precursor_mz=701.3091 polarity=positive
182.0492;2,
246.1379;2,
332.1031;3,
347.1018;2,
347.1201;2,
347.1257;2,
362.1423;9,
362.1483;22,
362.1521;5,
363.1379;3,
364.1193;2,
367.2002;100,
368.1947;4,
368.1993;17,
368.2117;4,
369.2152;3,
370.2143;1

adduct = [2M+Na]+
formula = C19H21N3O3
precursor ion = C38H42N6NaO6+
smiles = COc1ccc(OC)c(CN(C)C(=O)c2nc(C)n3ccccc23)c1
name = N-[(2,5-dimethoxyphenyl)methyl]-N,3-dimethylimidazo[1,5-a]pyridine-1-carboxamide
instrument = Bruker timsTOF Pro 2
collision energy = 60 eV
ccs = 260.7
